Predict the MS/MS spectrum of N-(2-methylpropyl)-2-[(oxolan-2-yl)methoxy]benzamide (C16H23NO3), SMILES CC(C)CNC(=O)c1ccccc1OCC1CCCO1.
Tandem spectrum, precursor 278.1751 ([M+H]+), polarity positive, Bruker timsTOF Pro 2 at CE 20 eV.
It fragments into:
83.050;72 <C5H7O+>
85.065;18 <C5H9O+>
87.045;22 <C4H7O2+>
121.029;6 <C7H5O2+>
123.045;25 <C7H7O2+>
131.050;4 <C9H7O+>
131.086;2 <C10H11+>
135.045;3 <C8H7O2+>
145.066;5 <C10H9O+>
159.045;12 <C10H7O2+>
159.081;10 <C11H11O+>
177.092;16 <C11H13O2+>
187.076;61 <C12H11O2+>
194.118;48 <C11H16NO2+>
205.087;100 <C12H13O3+>
278.176;74 <C16H24NO3+>
